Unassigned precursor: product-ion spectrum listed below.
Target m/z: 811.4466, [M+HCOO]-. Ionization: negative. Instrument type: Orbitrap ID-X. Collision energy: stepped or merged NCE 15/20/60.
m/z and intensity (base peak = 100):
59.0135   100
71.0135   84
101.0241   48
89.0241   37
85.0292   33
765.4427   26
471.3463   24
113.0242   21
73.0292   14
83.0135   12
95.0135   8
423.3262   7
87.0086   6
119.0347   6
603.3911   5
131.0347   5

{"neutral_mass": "766.4503", "precursor_ion": "C42H67O15-", "fragments": "101.0241 C4H5O3-, 89.0241 C3H5O3-, 85.0292 C4H5O2-, 71.0135 C3H3O2-, 59.0135 C2H3O2-", "diagnostic_ions": "113.0242 = hexuronic-acid or hexose ring fragment, 59.0135 = acetate or sugar cross-ring ion", "formula": "C41H66O13", "rdbe": "9", "class": "Triterpenoids", "np_class": "Terpenoids / Triterpenoids / Oleanane triterpenoids", "groups": "carboxylic acid, alcohol, glycoside", "smiles": "C1(CO)OC(OC2C(OC3CCC4(C)C(CCC5(C)C4CC=C4C6CC(C)(C)CCC6(C(=O)O)CCC45C)C3(C)CO)OCC(O)C2O)C(O)C(O)C1O", "name": "Cauloside C", "reported_from": "Hedera taurica, Caulophyllum thalictroides, Caulophyllum robustum, Akebia quinata, among others"}
